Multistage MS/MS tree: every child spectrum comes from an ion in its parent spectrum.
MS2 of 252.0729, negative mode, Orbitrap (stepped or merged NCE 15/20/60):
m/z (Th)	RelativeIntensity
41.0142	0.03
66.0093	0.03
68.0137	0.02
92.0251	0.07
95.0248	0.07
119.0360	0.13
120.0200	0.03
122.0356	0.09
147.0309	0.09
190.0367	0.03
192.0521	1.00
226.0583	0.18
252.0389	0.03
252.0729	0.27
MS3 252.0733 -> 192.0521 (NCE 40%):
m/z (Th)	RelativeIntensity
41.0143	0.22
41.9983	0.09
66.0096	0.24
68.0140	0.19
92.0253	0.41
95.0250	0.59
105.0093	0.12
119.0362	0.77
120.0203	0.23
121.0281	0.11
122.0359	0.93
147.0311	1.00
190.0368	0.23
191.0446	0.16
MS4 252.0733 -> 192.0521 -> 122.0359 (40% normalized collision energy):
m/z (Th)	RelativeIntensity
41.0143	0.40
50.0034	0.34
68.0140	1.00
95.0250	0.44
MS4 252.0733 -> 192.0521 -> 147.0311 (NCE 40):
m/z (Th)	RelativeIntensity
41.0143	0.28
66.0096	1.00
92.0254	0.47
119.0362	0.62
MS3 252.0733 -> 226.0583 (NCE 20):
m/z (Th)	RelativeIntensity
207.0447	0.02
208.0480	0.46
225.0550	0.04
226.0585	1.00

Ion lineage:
C9H10N5O4- -(C2H4O2)-> C7H6N5O2- -(CH3NO)-> C6H3N4O-
C9H10N5O4- -(C2H2)-> C7H8N5O4-
{"adduct": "[M-H]-", "formula": "C9H11N5O4", "class": "Pteridines and derivatives / Pterins and derivatives", "smiles": "Nc1nc(=O)c2nc(C(O)C(O)CO)cnc2[nH]1", "name": "neopterin"}
